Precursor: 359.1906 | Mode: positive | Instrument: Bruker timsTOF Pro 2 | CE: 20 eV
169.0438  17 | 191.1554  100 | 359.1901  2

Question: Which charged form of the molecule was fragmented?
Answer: [M+H]+
Question: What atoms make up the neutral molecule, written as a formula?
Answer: C19H26N4OS
Question: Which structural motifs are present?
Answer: tertiary amine, urea, benzene ring, thiazole
Question: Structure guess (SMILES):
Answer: CC(C)c1cnc(NC(=O)N2CCCN(Cc3ccccc3)CC2)s1
